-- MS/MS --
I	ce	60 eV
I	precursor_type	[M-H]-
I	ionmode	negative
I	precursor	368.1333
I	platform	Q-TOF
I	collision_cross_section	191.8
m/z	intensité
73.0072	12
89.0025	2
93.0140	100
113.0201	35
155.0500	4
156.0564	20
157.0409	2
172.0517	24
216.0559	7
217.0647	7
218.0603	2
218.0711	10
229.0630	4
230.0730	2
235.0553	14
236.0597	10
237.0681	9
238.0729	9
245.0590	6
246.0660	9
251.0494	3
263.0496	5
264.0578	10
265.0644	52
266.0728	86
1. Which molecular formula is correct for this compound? C19H17F2N5O
2. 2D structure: Cc1cccc(-c2nnnn2C2CC2C)c1NC(=O)c1cc(F)ccc1F
